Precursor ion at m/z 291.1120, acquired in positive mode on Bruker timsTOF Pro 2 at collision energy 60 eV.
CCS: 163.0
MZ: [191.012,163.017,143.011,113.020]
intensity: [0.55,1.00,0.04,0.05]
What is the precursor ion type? [M+H]+
Formulas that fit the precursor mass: C8H20F2N4OS2 (+0.2 ppm), C13H14F4N2O (+1.7 ppm), C11H19N2O5P (+5.4 ppm), C15H15FN2O3 (-6.7 ppm); 38 CHNOPSFCl formulas within 10 ppm
Formula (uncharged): C13H14F4N2O
Annotation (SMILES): O=C(NCCNC1CC1)c1cccc(C(F)(F)F)c1F
Identified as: N-[2-(cyclopropylamino)ethyl]-2-fluoro-3-(trifluoromethyl)benzamide
